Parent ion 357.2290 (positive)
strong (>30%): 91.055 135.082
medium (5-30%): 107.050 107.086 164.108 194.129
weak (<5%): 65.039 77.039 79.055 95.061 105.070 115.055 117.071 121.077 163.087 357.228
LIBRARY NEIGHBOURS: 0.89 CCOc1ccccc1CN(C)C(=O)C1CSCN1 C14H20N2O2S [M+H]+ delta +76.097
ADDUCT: [M+H]+
CANDIDATE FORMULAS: C12H30ClFN8O (+0.6 ppm), C20H28N4O2 (+1.4 ppm), C16H34ClFN2O3 (-6.9 ppm); 36 CHNOPSFCl formulas within 10 ppm
FORMULA: C20H28N4O2
FRAGMENTS: 164.108 C10H14NO+, 135.082 C9H11O+, 91.055 C7H7+
DIAGNOSTIC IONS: 91.055 = benzyl/tropylium; 77.039 = phenyl
SMILES: CCOc1ccccc1CNCC1CCC(=O)N(C)C1c1cnn(C)c1
INSTRUMENT: Bruker timsTOF Pro 2
COLLISION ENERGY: 20/40/60 eV combined
CCS: 186.7
